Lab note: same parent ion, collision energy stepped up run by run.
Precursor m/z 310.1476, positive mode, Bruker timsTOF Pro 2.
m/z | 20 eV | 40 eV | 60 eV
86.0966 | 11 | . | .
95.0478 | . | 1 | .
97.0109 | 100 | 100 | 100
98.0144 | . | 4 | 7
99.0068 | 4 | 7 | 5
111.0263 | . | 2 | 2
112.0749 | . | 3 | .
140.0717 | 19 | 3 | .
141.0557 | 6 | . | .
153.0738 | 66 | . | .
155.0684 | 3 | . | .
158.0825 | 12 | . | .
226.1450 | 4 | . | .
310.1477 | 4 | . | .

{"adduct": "[M+H]+", "formula": "C16H23NO3S", "smiles": "CC(C)CC(NC(=O)C1CCC(C(=O)O)C1)c1cccs1"}
